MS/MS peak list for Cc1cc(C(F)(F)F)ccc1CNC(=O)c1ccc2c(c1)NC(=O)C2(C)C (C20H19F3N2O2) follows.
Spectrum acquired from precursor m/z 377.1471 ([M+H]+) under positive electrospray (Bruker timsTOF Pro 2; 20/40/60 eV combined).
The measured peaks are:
- intense (above 30% of base peak): 173.0576 [C9H8F3+], 377.1479 [C20H20F3N2O2+]
- moderate (5-30%): 133.0450 [C9H6F+], 153.0512 [C9H7F2+], 188.0713 [C11H10NO2+]
- faint (below 5%): 123.0607 [C8H8F+], 127.0358 [C7H5F2+], 160.0759 [C10H10NO+]
Collision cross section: 198.4
